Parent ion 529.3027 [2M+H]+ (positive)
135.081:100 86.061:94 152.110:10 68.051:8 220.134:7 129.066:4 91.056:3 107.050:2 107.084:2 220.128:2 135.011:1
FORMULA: C14H20N2O3
FRAGMENTS: 135.081 C9H11O+, 86.061 C4H8NO+, 68.051 C4H6N+
SMILES: c1ccc(CNC(=O)C2CC(O)CN2)cc1OCC
INSTRUMENT: Bruker timsTOF Pro 2
COLLISION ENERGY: 60 eV
CCS: 216.5
